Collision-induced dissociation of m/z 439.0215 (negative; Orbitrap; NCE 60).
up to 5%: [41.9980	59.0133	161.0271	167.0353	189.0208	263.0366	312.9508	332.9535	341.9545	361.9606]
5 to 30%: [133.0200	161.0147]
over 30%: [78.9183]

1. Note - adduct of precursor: [M-H]-
2. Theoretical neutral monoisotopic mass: 440.0296
3. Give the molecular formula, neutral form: C17H15BrF2N4O3
4. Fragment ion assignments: 78.9183 Br-
5. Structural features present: amide, alcohol, aniline nitrogen, benzene ring, imidazole, aryl fluoride, aryl bromide
6. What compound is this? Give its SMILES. Cn1cnc2c(F)c(Nc3ccc(Br)cc3F)c(C(=O)NOCCO)cc21
7. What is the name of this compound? Binimetinib
